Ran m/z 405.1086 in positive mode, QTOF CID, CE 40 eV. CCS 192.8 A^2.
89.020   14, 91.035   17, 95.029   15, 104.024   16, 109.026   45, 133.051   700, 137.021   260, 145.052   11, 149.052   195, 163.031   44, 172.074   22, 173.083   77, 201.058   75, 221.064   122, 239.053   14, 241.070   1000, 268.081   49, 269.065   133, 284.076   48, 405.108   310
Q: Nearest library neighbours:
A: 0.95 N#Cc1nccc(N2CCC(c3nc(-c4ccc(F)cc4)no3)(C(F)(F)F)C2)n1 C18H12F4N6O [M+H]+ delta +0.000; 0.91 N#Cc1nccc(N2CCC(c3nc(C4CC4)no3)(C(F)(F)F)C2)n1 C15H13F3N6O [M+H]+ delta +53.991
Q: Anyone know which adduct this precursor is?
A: [M+H]+
Q: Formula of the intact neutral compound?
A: C18H12F4N6O
Q: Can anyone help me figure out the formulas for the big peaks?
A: 269.065 C11H8F3N4O+, 268.081 C11H9F3N5+, 133.051 C6H5N4+
Q: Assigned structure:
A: C1(c2nc(-c3cccc(F)c3)no2)(C(F)(F)F)CCN(c2ccnc(C#N)n2)C1
